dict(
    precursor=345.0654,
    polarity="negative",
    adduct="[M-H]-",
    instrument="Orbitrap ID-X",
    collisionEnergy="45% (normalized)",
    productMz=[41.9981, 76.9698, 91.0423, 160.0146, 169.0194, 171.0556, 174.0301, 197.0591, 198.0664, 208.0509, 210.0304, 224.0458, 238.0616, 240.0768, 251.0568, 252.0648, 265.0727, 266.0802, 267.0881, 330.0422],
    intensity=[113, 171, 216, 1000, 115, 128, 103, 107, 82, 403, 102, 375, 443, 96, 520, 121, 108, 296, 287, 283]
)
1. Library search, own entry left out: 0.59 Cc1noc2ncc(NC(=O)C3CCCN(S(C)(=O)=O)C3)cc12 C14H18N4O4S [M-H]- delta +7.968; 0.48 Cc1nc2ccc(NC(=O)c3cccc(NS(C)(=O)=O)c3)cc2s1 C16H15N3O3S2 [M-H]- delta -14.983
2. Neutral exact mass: 346.0736
3. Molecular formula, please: C15H14N4O4S
4. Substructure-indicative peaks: 41.9981 = cyanate
5. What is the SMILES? c1(C)noc2ncc(NC(=O)c3cccc(NS(C)(=O)=O)c3)cc12
